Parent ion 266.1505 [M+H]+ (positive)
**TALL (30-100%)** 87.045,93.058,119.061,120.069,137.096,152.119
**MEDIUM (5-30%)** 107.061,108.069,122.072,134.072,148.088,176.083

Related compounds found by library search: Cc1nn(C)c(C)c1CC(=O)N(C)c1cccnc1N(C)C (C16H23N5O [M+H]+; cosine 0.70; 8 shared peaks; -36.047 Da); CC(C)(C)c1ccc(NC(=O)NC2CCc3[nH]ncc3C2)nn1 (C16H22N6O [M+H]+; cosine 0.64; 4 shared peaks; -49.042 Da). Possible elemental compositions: C10H20FN3O4 (-2.1 ppm), C13H19N3O3 (+2.2 ppm), C13H19F4N (-8.1 ppm); 10 CHNOPSFCl formulas within 10 ppm. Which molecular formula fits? C13H19N3O3. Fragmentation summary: 176.083 C9H10N3O+, 152.119 C8H14N3+, 148.088 C8H10N3+, 134.072 C7H8N3+, 120.069 C7H8N2+, 119.061 C7H7N2+, 108.069 C6H8N2+, 87.045 C4H7O2+. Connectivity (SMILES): C1COCC(C(=O)N(C)c2cccnc2N(C)C)O1. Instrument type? Bruker timsTOF Pro 2. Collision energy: 40 eV. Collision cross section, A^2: 159.7.
